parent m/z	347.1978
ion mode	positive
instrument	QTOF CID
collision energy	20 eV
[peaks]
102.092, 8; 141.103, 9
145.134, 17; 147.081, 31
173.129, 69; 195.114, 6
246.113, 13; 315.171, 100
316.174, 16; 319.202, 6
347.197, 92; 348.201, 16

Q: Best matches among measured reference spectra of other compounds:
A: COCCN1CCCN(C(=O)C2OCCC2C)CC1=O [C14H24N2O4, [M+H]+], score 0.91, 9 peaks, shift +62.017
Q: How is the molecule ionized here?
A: [M+H]+
Q: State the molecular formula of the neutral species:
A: C19H26N2O4
Q: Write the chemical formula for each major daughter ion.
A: 319.202 C18H27N2O3+; 315.171 C18H23N2O3+; 246.113 C14H16NO3+; 173.129 C8H17N2O2+; 147.081 C10H11O+; 145.134 C7H17N2O+; 141.103 C7H13N2O+; 102.092 C5H12NO+
Q: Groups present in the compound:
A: amide; lactam; methoxy; benzene ring
Q: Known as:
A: 1-(2-methoxyethyl)-4-(6-methyl-3,4-dihydro-2H-1-benzopyran-2-carbonyl)-1,4-diazepan-2-one
Q: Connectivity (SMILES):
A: COCCN1CCCN(C(=O)C2CCc3cc(C)ccc3O2)CC1=O
